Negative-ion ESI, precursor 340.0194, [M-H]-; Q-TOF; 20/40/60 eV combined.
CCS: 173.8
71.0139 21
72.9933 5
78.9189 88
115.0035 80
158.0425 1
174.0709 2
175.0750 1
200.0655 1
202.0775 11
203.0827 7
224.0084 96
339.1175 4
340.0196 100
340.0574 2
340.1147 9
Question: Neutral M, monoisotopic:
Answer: 341.0263
Question: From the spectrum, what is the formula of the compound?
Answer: C14H16BrNO4
Question: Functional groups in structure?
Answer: carboxylic acid, amide, benzene ring, aryl bromide
Question: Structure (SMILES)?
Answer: CC1(C)CN(C(=O)COCC(=O)O)c2ccc(Br)cc21
